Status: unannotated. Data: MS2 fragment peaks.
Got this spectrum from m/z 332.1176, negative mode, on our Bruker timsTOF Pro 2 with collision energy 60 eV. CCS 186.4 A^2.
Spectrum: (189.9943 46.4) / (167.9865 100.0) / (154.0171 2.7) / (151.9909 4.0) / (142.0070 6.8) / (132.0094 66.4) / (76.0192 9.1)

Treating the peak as [M-H]- leaves a neutral of 332.1176 + 1.0073 = 333.1249 Da.
Taking C17H20ClN3O2 from the 57 candidates at 10 ppm (+1.4 ppm error, RDBE 9).
How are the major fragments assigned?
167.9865 C7H3ClNO2-, loss of C10H16N2
151.9909 C7H3ClNO-, loss of C10H16N2O
142.0070 C6H5ClNO-, loss of C11H14N2O
132.0094 C7H2NO2-, loss of C10H17ClN2
76.0192 C5H2N-, loss of C12H17ClN2O2
With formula C17H20ClN3O2, the structure that explains the spectrum is Cn1cc(C(=O)Nc2ccc(Cl)cc2O)c(C2CCCCC2)n1.
